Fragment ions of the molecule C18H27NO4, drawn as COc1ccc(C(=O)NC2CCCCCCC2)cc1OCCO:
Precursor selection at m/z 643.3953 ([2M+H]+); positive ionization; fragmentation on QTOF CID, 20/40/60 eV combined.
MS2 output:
mass: 322.203; 212.092; 125.061; 151.076
Relative intensity: 999; 146; 34; 30
ann: C18H28NO4+; C10H14NO4+; C7H9O2+; C9H11O2+
Ion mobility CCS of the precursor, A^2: 260.5
